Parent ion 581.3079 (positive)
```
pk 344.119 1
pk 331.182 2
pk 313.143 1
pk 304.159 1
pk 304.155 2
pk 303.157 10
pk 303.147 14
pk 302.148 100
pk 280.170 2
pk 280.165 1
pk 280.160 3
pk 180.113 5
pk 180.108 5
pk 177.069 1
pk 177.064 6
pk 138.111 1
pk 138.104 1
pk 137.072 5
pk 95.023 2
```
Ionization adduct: [2M+Na]+
What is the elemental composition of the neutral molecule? C14H21N3O3
What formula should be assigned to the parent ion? C28H42N6NaO6+
What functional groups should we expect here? carboxylic acid, amide, piperidine, pyrazole
Any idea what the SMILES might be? CC1CN(C(=O)c2ccn(C(C)C)n2)CCC1C(=O)O
Known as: rac-(3R,4R)-3-methyl-1-[1-(propan-2-yl)-1H-pyrazole-3-carbonyl]piperidine-4-carboxylic acid
MS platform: Bruker timsTOF Pro 2
CE: 60 eV
CCS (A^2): 241.1
